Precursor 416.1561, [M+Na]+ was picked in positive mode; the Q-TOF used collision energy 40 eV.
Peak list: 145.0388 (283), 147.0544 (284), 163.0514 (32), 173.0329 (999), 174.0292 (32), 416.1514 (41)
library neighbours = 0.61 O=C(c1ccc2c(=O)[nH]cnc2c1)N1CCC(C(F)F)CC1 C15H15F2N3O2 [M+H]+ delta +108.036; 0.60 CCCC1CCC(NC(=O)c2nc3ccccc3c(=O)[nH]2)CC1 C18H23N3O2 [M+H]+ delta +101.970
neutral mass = 393.1664
candidate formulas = C14H30ClF2N3O3S (+1.1 ppm), C20H22F3N3O2 (+1.2 ppm), C16H28ClF4NO3 (-6.4 ppm), C16H29Cl2N5O2 (-7.5 ppm), C25H22F3N (-9.0 ppm); 98 CHNOPSFCl formulas within 10 ppm
formula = C20H22F3N3O2
groups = amide, benzene ring, trifluoromethyl
smiles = Cc1nc(C(=O)N(Cc2ccccc2C(F)(F)F)C2CCCC2)c(=O)[nH]c1C
